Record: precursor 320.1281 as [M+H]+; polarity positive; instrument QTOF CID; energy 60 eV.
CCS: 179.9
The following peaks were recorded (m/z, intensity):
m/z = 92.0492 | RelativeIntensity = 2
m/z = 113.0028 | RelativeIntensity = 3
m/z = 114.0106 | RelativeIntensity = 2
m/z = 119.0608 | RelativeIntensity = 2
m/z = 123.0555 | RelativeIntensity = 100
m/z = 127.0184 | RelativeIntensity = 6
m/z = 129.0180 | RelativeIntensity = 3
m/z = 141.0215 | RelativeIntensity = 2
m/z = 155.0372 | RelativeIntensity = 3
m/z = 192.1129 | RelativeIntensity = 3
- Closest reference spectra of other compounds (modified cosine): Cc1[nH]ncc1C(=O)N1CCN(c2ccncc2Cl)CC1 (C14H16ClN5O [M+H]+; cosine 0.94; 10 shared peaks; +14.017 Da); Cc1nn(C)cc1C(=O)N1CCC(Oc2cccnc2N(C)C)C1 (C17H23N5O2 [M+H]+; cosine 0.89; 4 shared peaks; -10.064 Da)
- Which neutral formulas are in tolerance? C15H18ClN5O (+2.6 ppm), C10H23FNO7P (+3.8 ppm), C9H19F2N3O7 (+5.4 ppm), C12H21F4NO2S (-6.5 ppm), C13H22NO6P (+7.4 ppm); 49 CHNOPSFCl formulas within 10 ppm
- Which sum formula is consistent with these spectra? C15H18ClN5O
- Rings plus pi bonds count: 9
- Groups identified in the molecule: amide; pyridine; piperazine; pyrazole; aryl chloride
- Which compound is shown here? 1-(3-chloropyridin-4-yl)-4-(1,3-dimethyl-1H-pyrazole-5-carbonyl)piperazine
- Structure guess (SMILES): c1cc(N2CCN(C(=O)c3cc(C)nn3C)CC2)c(Cl)cn1
